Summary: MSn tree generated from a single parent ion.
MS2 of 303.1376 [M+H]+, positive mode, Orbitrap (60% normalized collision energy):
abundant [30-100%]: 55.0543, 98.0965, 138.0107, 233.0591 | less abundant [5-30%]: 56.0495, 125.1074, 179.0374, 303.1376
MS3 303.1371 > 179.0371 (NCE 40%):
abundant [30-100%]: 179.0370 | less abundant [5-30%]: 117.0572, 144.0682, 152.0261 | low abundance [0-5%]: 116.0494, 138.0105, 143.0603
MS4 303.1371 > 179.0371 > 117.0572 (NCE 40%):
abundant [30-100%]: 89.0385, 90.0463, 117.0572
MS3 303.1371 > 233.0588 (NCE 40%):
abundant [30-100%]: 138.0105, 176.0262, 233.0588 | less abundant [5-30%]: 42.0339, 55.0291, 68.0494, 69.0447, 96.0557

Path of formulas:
C16H20ClN4+ -(C5H10)-> C11H10ClN4+
FORMULA: C16H19ClN4
SMILES: Cc1nnc(-c2cccc(Cl)c2)nc1N1CCC(C)CC1
